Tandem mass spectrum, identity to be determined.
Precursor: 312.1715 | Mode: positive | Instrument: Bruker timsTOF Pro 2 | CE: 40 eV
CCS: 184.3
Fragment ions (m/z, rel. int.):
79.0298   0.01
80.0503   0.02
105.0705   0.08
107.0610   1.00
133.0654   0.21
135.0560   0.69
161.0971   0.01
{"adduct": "[M+H]+", "formula": "C18H21N3O2", "smiles": "CCOc1ccc(C2CC2NC(=O)CCc2ncccn2)cc1"}
